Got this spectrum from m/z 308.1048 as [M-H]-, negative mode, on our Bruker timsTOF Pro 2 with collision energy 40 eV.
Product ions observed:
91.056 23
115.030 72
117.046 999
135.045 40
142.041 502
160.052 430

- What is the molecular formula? C17H15N3O3
- Suggested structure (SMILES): O=C(NCCc1cccc(C(=O)O)c1)c1cccc2cn[nH]c12
